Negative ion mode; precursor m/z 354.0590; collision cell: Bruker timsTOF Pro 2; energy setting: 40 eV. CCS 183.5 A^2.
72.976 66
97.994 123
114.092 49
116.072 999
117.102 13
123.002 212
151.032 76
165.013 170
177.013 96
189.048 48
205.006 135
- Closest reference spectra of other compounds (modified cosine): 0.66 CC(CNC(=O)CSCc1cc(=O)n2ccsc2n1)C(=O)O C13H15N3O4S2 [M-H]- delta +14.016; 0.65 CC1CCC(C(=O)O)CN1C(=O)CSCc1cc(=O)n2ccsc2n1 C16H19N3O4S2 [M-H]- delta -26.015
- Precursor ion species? [M-H]-
- Neutral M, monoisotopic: 355.0660
- Assigned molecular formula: C14H17N3O4S2
- Assign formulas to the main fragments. 165.013 C7H5N2OS-, 123.002 C5H3N2S-, 116.072 C5H10NO2-, 114.092 C6H12NO-, 72.976 C2HOS-
- Substructure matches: carboxylic acid; amide; thioether; thiazole; pyrimidine
- Write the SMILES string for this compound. CC(C)C(NC(=O)CSCc1cc(=O)n2ccsc2n1)C(=O)O
